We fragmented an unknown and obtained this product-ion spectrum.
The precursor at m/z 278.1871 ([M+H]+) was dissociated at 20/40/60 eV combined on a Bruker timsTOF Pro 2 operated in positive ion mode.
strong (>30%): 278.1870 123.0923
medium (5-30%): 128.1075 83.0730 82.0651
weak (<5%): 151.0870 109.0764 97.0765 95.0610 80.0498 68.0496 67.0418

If [M+H]+ is correct, the neutral compound is 278.1871 - 1.0073 = 277.1798 Da.
Of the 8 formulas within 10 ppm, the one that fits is C15H23N3O2 (+2.9 ppm, RDBE 6).
Subformula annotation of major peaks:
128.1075 C7H14NO+, loss of C8H10N2O
123.0923 C7H11N2+, loss of C8H13NO2
83.0730 C5H9N+, loss of C10H15N2O2
82.0651 C5H8N+, loss of C10H16N2O2
68.0496 C4H6N+, loss of C11H18N2O2
Cleavage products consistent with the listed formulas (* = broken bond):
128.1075 *N1CCOC2CCCC21
123.0923 *C(C)c1c(C)n[nH]c1C
Record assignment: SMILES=Cc1n[nH]c(C)c1C(C)C(=O)N1CCOC2CCCC21; formula=C15H23N3O2
